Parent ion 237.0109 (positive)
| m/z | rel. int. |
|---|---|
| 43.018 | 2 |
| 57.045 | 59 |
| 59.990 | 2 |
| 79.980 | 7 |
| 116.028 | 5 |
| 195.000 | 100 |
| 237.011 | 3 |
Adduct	[M+H]+
Formula	C5H8N4O3S2
Fragments	195.000 C3H7N4O2S2+, 116.028 C3H6N3S+, 79.980 H2NO2S+
Smiles	CC(=O)N=c1sc(S(N)(=O)=O)nn1C
Name	methazolamide
Instrument	Orbitrap ID-X, MSn scans merged into one pseudo-MS2
Collision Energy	stepped or merged NCE 20/30/40/60
